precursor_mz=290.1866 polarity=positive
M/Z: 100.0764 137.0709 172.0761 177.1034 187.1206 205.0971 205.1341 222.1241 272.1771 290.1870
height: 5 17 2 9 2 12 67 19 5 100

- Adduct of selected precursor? [M+H-H2O]+
- Empirical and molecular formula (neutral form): C16H25N3O3
- Best-matching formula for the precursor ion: C16H24N3O2+
- What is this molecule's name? N-[(2S)-3-hydroxy-3-methylbutan-2-yl]-5-[(morpholin-4-yl)methyl]pyridine-2-carboxamide
- Structure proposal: CC(NC(=O)c1ccc(CN2CCOCC2)cn1)C(C)(C)O
- Which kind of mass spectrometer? Bruker timsTOF Pro 2
- CE: 20 eV
- CCS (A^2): 171.4
